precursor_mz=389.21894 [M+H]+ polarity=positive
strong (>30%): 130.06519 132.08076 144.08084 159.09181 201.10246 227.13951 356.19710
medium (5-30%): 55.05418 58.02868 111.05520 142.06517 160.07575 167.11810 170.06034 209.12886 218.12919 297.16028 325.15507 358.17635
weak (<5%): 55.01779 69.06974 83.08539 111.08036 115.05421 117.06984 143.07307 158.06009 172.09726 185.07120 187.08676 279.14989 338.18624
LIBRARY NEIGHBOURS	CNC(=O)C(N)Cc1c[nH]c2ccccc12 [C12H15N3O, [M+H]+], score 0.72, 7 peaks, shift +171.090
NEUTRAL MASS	388.2111
CANDIDATE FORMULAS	C20H28N4O4 (+1.6 ppm), C16H33FO9 (+2.1 ppm), C20H36O3S2 (+2.8 ppm), C18H33FN4S2 (-3.6 ppm), C15H29ClN8O2 (+3.8 ppm); 35 CHNOPSFCl formulas within 5 ppm
FORMULA	C20H28N4O4
PRECURSOR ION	C20H29N4O4+
FRAGMENTS	356.19710 C20H26N3O3+, 227.13951 C11H19N2O3+, 201.10246 C12H13N2O+, 170.06034 C11H8NO+, 159.09181 C10H11N2+, 144.08084 C10H10N+, 132.08076 C9H10N+, 130.06519 C9H8N+
DIAGNOSTIC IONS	159.09181 = tryptophan immonium; 130.06519 = indolylmethyl (quinolinium)
CLASS	Amino acids, peptides, and analogues
NAME	Ilomastat
SMILES	CNC(=O)C(Cc1c[nH]c2ccccc12)NC(=O)C(CC(=O)NO)CC(C)C
INSTRUMENT	Orbitrap ID-X
COLLISION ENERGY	NCE 15/20/60 merged
